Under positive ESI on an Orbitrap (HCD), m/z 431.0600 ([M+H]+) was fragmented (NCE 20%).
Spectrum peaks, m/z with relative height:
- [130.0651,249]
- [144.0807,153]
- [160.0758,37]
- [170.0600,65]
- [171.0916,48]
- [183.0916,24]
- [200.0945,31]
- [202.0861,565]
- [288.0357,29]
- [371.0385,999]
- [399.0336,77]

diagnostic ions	130.0651 = indolylmethyl (quinolinium)
formula	C20H19BrN2O4
smiles	COC(=O)C(Cc1c[nH]c2ccccc12)NC(=O)COc1ccc(Br)cc1
